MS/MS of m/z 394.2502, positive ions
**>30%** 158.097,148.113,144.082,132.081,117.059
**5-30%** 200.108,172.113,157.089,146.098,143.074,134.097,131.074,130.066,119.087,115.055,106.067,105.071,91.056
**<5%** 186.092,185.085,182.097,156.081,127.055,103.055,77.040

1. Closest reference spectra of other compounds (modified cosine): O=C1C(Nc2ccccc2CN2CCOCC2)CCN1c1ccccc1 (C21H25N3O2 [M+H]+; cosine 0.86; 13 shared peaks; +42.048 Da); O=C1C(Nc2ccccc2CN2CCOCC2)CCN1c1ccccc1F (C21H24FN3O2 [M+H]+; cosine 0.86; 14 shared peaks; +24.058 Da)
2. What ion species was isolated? [M+H]+
3. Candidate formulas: C19H34F3N3S (+0.9 ppm), C18H33F2N3O4 (-2.5 ppm), C24H31N3O2 (+3.3 ppm); 38 CHNOPSFCl formulas within 10 ppm
4. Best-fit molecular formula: C24H31N3O2
5. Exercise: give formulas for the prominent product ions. 158.097 C11H12N+; 148.113 C10H14N+; 144.082 C10H10N+; 132.081 C9H10N+; 131.074 C9H9N+; 117.059 C8H7N+; 115.055 C9H7+; 91.056 C7H7+
6. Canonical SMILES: Cc1cc(C)c(N2CCC(Nc3ccccc3CN3CCOCC3)C2=O)c(C)c1
7. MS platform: Bruker timsTOF Pro 2
8. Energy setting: 60 eV
9. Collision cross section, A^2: 195.3
